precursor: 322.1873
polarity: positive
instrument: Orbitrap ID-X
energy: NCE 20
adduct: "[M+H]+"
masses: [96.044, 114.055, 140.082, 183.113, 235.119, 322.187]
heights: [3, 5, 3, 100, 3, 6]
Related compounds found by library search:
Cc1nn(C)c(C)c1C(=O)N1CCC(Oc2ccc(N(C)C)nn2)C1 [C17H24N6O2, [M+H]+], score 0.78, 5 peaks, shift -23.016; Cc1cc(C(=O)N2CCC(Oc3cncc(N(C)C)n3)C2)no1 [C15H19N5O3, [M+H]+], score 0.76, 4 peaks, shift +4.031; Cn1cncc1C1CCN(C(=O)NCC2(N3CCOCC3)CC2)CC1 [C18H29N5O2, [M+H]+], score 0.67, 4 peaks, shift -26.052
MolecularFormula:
C15H23N5O3
What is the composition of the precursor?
C15H24N5O3+
Please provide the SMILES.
CN(C)c1ccc(OC2CCN(C(=O)N3CCOCC3)C2)nn1
